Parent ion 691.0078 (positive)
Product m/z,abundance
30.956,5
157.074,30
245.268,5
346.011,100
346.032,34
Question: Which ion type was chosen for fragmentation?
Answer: [2M+H]+
Question: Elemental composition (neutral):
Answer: C13H13BrFNO4
Question: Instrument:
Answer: Bruker timsTOF Pro 2
Question: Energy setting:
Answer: 60 eV
Question: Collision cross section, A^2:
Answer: 231.2
